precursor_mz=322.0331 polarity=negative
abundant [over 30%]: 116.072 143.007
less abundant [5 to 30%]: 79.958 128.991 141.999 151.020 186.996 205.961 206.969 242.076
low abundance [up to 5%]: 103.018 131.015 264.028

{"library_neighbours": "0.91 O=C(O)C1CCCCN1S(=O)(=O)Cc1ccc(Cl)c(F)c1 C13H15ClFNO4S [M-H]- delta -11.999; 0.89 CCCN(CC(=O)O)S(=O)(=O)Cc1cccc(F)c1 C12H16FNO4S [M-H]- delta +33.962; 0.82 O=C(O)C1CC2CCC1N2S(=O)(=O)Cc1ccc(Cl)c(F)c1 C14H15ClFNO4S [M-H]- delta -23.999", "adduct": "[M-H]-", "formula": "C12H15ClFNO4S", "fragments": "205.961 C7H4ClFO2S-; 143.007 C7H5ClF-; 128.991 C6H3ClF-; 116.072 C5H10NO2-; 79.958 O3S-", "smiles": "CCCN(CC(=O)O)S(=O)(=O)Cc1ccc(F)c(Cl)c1", "instrument": "Bruker timsTOF Pro 2", "collision_energy": "40 eV", "ccs": "167.1"}
